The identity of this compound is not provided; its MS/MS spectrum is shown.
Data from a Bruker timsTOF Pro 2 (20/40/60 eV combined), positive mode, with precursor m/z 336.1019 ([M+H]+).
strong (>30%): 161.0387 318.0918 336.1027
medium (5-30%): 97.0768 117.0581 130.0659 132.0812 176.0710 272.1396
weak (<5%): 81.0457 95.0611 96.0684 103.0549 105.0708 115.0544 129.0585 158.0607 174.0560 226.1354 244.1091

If [M+H]+ is correct, the neutral compound is 336.1019 - 1.0073 = 335.0946 Da.
Of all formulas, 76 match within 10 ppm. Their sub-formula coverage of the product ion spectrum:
C14H15FN5O2P -0.3 ppm, 92%
C8H23ClN5O3PS -0.5 ppm, 96%
C12H18FN3O5S -1.5 ppm, 96%
C15H17N3O4S +1.9 ppm, 100%
C10H18ClN7O2S +4.5 ppm, 97%
Record: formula C15H17N3O4S; mass accuracy +1.9 ppm; RDBE 9; chosen by fragment support.
Fragment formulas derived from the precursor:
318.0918 C15H16N3O3S+, loss of water (H2O)
176.0710 C10H10NO2+, loss of C5H8N2O2S
132.0812 C9H10N+, loss of C6H8N2O4S
130.0659 C9H8N+, loss of C6H10N2O4S
97.0768 C5H9N2+, loss of C10H9NO4S
Product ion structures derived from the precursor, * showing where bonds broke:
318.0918 *C(=O)c1cccc2c1CCCN2S(=O)(=O)c1c(C)cnn1C
176.0710 *N1CCCc2c(C(=O)O)cccc21
132.0812 *c1cccc2c1CCCN2*
130.0659 *c1cccc2c1CCCN2*
Taken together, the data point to Cc1cnn(C)c1S(=O)(=O)N1CCCc2c(C(=O)O)cccc21 (C15H17N3O4S).
